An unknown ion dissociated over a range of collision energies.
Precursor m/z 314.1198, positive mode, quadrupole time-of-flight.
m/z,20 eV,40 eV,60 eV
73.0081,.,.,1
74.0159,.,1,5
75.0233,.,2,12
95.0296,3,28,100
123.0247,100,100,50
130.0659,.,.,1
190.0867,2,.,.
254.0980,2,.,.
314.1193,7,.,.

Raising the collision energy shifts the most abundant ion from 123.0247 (C7H4FO+) to 95.0296 (C6H4F+).
ADDUCT: [M+H]+
FRAGMENTS: 123.0247 C7H4FO+; 95.0296 C6H4F+; 75.0233 C6H3+
FORMULA: C18H16FNO3
SMILES: O=C(OC)C1CCN(C(=O)c2ccc(F)cc2)c2ccccc21
